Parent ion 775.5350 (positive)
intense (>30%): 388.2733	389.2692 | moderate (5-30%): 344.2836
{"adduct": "[2M+H]+", "neutral_mass": "387.2634", "formula": "C21H33N5O2", "fragments": "344.2836 C20H34N5+", "smiles": "CN1C2CCC1CC(N1CCN(c3cc(C(C)(C)C)nc(C(=O)O)n3)CC1)C2", "instrument": "Bruker timsTOF Pro 2", "collision_energy": "40 eV", "ccs": "288.2"}
